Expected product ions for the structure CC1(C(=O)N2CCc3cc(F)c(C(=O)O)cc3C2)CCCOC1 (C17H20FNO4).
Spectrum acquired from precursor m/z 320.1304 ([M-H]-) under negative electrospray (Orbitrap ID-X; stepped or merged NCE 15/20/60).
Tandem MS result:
m/e	RA
59.9848	0.020
85.0653	0.020
101.0392	0.231
103.0548	0.022
109.0454	0.075
121.0454	0.043
121.0654	0.052
130.0657	0.049
137.0402	0.027
143.0707	0.215
157.0527	0.042
159.0655	1.000
256.1338	0.307
276.1397	0.468
320.1297	0.287
